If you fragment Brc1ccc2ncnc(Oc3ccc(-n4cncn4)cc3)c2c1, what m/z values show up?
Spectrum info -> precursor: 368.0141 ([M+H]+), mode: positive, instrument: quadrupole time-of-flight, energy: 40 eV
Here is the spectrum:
90.034 [0.05]; 117.045 [0.06] "C7H5N2+"; 142.949 [0.07]; 144.056 [0.12] "C8H6N3+"; 169.960 [0.70]; 171.067 [0.24]; 197.955 [1.00]; 207.941 [0.17] "C8H3BrNO+"; 341.005 [0.08]; 368.014 [0.66] "C16H11BrN5O+"
CCS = 183.6
